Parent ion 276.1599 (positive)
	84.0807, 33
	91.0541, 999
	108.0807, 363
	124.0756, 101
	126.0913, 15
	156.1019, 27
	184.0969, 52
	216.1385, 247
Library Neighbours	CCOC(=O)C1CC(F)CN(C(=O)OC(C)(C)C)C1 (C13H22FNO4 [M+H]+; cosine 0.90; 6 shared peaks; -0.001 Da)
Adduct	[M+H]+
Formula	C16H21NO3
Precursor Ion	C16H22NO3+
Fragments	216.1385 C14H18NO+, 184.0969 C9H14NO3+, 124.0756 C7H10NO+, 108.0807 C7H10N+, 91.0541 C7H7+
Diagnostic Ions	91.0541 = benzyl/tropylium
Smiles	c1cccc(COC2CN3CCCC3(C(=O)OC)C2)c1
Name	Methyl (2R,7aR)-2-(benzyloxy)tetrahydro-1H-pyrrolizine-7a(5H)-carboxylate
Instrument	Orbitrap ID-X
Collision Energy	45% (normalized)
